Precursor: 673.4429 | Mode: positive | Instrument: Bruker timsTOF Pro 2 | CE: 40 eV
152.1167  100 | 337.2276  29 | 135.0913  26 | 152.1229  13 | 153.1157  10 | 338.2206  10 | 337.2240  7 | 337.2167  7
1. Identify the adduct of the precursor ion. [2M+H]+
2. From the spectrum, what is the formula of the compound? C17H28N4O3
3. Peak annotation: 337.2240 C17H29N4O3+; 152.1167 C8H14N3+; 135.0913 C8H11N2+
4. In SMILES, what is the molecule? C1(CNC(=O)N2CCCCC2c2cc[nH]n2)(COC)CCOCC1
